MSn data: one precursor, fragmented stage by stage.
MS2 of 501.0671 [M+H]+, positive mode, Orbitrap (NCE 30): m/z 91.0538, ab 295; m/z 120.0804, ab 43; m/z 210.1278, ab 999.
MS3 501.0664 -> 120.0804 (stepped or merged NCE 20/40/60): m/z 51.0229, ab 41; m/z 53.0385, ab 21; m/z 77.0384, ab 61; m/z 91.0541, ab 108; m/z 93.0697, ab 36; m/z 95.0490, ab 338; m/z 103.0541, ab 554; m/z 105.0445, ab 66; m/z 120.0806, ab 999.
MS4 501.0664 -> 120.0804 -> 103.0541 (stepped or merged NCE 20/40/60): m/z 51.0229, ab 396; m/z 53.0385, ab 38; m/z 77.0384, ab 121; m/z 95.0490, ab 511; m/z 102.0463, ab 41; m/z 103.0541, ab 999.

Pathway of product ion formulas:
C23H22IN2O3+ -(C15H12INO3)-> C8H10N+ -(H3N)-> C8H7+
FORMULA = C23H21IN2O3
SMILES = O=C(O)c1cc(I)ccc1NC(=O)C(Cc1ccccc1)NCc1ccccc1
